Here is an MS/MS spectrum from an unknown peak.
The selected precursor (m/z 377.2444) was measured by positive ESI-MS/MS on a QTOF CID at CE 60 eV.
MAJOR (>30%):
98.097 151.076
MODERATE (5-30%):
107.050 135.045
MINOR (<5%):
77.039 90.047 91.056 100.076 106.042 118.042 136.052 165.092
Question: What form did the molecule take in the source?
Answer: [M+H]+
Question: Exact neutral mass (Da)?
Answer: 376.2362
Question: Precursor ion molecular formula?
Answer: C21H33N2O4+
Question: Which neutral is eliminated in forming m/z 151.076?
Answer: C12H22N2O2
Question: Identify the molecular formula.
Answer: C21H32N2O4
Question: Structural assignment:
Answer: COc1ccc(CCC(=O)N2CCC(CN3CCOCC3)CC2)cc1OC
